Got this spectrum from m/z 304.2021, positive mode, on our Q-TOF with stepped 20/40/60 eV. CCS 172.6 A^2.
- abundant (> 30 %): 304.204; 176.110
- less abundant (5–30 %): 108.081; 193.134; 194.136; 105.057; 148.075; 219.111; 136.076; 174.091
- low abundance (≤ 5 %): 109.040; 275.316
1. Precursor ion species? [M+H]+
2. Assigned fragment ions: 193.134 C11H17N2O+, 148.075 C9H10NO+, 136.076 C8H10NO+, 108.081 C7H10N+, 105.057 C7H7N+
3. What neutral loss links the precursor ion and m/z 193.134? C6H9NO
4. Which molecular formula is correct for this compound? C17H25N3O2
5. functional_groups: amide, methoxy, primary amine, aniline nitrogen, benzene ring, pyrrolidine
6. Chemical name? 2-amino-N-[1-(2-methoxyphenyl)pyrrolidin-3-yl]cyclopentane-1-carboxamide
7. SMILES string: COc1ccccc1N1CCC(NC(=O)C2CCCC2N)C1
